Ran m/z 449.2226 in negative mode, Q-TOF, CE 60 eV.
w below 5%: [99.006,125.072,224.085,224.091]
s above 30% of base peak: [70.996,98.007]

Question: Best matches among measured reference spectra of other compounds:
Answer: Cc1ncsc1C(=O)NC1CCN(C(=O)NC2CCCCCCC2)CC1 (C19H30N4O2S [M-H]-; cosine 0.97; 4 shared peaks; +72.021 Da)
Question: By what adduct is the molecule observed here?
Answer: [M+HCOO]-
Question: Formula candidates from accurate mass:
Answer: C20H34ClFN2O3 (+0.5 ppm), C11H30F2N10O2S (+0.5 ppm), C21H32N4O2S (-0.5 ppm), C11H33FN10OS2 (-5.0 ppm), C14H33FN4O8 (-9.5 ppm); 77 CHNOPSFCl formulas within 10 ppm
Question: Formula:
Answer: C21H32N4O2S
Question: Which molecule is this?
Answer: N-(decahydronaphthalen-2-yl)-4-(4-methyl-1,3-thiazole-5-amido)piperidine-1-carboxamide
Question: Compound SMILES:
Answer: Cc1ncsc1C(=O)NC1CCN(C(=O)NC2CCC3CCCCC3C2)CC1
